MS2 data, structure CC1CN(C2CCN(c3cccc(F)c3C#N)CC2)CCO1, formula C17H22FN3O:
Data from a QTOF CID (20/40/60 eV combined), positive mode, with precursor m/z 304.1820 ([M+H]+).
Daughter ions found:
mz,intensity
147.0365,8
148.0565,3
149.0520,13
161.0589,3
162.0650,4
174.0700,6
175.0687,7
185.0644,7
186.0721,13
187.0708,6
203.0988,53
304.1838,100
